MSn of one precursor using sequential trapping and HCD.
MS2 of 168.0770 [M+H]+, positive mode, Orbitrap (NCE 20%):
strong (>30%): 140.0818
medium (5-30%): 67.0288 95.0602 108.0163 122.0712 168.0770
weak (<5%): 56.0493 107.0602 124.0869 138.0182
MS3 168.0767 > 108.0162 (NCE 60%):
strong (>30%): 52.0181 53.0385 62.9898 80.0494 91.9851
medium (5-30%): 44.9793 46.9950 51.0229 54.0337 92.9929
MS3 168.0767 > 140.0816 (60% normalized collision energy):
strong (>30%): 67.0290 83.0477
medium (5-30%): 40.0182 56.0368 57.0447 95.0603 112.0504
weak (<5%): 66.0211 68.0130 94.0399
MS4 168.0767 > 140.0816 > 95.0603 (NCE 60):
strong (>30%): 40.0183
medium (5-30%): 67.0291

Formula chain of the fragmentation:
C7H10N3O2+ -(CO)-> C6H10N3O+ -(CH3NO)-> C5H7N2+
Formula	C7H9N3O2
Smiles	CCNc1cncc(C(=O)O)n1
